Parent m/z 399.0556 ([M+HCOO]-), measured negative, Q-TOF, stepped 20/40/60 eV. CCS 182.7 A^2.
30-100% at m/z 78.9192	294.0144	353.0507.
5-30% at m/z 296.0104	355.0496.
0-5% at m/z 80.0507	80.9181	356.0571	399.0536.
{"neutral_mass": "354.0579", "precursor_ion": "C16H20BrN2O5-", "neutral_losses": "CH2O2 (formic acid from the adduct) to 353.0507", "formula": "C15H19BrN2O3", "rdbe": "7", "smiles": "NC(=O)CC1(O)CCCN(C(=O)Cc2ccccc2Br)C1"}
